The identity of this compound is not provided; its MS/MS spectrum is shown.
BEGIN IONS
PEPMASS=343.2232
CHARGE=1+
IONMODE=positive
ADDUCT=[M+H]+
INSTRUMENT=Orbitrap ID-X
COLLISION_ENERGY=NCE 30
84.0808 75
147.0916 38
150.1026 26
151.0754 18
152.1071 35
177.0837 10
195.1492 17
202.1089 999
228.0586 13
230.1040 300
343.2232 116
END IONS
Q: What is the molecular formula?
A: C18H26N6O
Q: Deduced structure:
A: Cn1cnc2c(N3CCCC3C(=O)NCC3CCCCC3)ncnc21
